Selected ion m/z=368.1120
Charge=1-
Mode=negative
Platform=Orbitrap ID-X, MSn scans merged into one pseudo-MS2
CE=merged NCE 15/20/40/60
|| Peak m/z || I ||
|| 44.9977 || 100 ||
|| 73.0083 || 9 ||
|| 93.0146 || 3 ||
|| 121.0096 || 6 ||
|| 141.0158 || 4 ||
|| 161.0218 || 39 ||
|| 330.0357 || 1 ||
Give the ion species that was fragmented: [M+HCOO]-
Which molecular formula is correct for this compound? C17H16F3NO2
Which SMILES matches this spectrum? O=C(Cc1ccccc1)NCCOc1cccc(C(F)(F)F)c1
